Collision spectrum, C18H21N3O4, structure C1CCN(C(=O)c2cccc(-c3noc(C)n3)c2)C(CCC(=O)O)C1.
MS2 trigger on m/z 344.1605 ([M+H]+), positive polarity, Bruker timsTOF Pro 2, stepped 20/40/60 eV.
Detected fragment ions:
Major (>30%):
187.0514 [C10H7N2O2+]
Moderate (5-30%):
117.0457 [C7H5N2+] 140.1079 [C8H14NO+] 159.0562 [C9H7N2O+] 344.1610 [C18H22N3O4+]
Minor (<5%):
90.0343 [C6H4N+]
